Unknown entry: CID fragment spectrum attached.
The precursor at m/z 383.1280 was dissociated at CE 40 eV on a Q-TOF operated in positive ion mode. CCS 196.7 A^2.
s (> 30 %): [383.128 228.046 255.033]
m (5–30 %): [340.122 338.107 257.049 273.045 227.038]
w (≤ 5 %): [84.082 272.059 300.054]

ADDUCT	[M+H]+
FORMULA	C20H19ClN4O2
SMILES	NC(=O)C1CCCCN1C(=O)c1ccc2ncn(-c3ccc(Cl)cc3)c2c1
